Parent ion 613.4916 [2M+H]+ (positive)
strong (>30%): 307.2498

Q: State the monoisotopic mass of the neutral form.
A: 306.2420
Q: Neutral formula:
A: C17H30N4O
Q: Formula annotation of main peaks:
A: 307.2498 C17H31N4O+
Q: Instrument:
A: Bruker timsTOF Pro 2
Q: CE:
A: 20 eV
Q: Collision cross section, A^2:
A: 261.3
